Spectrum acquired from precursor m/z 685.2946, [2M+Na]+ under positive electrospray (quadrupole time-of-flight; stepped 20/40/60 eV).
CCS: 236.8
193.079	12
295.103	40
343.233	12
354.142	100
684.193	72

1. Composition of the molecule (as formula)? C17H21N3O4
2. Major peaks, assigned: 354.142 C17H21N3NaO4+
